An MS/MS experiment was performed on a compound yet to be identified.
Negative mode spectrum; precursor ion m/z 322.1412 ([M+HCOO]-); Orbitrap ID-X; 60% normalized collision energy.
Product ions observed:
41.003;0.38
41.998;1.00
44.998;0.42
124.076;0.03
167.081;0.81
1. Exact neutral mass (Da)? 277.1426
2. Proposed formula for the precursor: C15H20N3O5-
3. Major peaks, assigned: 41.998 CNO-, 41.003 C2HO-
4. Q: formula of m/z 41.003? C2HO-
5. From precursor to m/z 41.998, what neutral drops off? C14H20N2O4
6. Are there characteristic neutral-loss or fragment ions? 41.998 = cyanate
7. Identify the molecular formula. C14H19N3O3
8. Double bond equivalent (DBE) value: 7
9. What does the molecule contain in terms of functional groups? amide
10. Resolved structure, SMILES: NC(=O)C1(NC(=O)c2cc(C3CC3)no2)CCCCC1
